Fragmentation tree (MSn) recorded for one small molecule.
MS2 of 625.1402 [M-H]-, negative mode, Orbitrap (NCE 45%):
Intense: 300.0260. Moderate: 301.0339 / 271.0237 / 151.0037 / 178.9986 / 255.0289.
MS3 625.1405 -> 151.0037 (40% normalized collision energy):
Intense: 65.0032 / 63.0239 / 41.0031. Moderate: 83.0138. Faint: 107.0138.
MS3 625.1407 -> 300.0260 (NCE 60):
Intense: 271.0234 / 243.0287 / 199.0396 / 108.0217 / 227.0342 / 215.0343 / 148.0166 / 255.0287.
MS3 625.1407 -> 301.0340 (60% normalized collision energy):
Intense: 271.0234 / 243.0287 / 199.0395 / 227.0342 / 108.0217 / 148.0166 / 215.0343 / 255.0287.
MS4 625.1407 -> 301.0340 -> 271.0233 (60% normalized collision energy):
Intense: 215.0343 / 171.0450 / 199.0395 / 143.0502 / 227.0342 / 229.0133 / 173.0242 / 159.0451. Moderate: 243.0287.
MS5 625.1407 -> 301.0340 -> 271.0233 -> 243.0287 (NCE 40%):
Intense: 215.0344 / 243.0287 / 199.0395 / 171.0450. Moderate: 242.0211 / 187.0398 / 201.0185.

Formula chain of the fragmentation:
C27H29O17- -(C12H21O10)-> C15H8O7-
C27H29O17- -(C12H20O10)-> C15H9O7- -(CH2O)-> C14H7O6- -(CO)-> C13H7O5-
Molecular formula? C27H30O17. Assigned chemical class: Flavonoid glycosides. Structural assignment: O=c1c(OC2OC(CO)C(OC3OC(CO)C(O)C(O)C3O)C(O)C2O)c(-c2ccc(O)c(O)c2)oc2cc(O)cc(O)c12. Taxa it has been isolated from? Prunus persica, Prunus dulcis, among others.
